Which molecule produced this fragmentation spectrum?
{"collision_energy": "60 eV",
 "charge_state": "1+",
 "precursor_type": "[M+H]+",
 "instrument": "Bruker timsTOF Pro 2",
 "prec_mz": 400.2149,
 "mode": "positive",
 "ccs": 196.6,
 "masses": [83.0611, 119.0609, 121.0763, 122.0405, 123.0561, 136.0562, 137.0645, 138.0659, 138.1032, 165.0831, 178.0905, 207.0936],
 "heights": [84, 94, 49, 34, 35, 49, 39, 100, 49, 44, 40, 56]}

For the [M+H]+ case the neutral comes to 400.2149 - 1.0073 = 399.2076 Da.
Of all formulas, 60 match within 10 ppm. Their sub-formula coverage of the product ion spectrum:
C21H26FN5O2 +1.4 ppm, 100%
C18H27F2N5O3 -1.4 ppm, 100%
C19H31FN3O3P -2.7 ppm, 100%
C20H31ClFN3O2 -3.2 ppm, 100%
C16H27ClFN9 +3.6 ppm, 100%
Fragment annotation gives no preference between C21H26FN5O2 and C18H27F2N5O3; C21H26FN5O2 is the formula (+1.4 ppm, RDBE 11).
Main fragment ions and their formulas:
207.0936 C11H12FN2O+, loss of C10H15N3O
138.0659 C6H8N3O+, loss of C15H19FN2O
136.0562 C8H7FN+, loss of C13H20N4O2
119.0609 C7H7N2+, loss of C14H20FN3O2
83.0611 C4H7N2+, loss of C17H20FN3O2
Annotated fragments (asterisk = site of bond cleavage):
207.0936 *C(=O)N1CCN(c2cccc(F)c2)CC1
83.0611 *c1nccn1C
Answer: (4S,5S)-1-ethyl-4-[4-(3-fluorophenyl)piperazine-1-carbonyl]-5-(1-methyl-1H-imidazol-2-yl)pyrrolidin-2-one; C21H26FN5O2; CCN1C(=O)CC(C(=O)N2CCN(c3cccc(F)c3)CC2)C1c1nccn1C
